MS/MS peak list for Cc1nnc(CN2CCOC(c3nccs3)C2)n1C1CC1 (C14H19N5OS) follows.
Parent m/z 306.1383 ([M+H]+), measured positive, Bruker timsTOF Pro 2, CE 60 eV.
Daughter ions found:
x=84.0452 y=9
x=86.0068 y=8
x=98.0062 y=8
x=98.0605 y=72
x=100.0220 y=14
x=110.0063 y=6
x=112.0219 y=100
x=124.0219 y=8
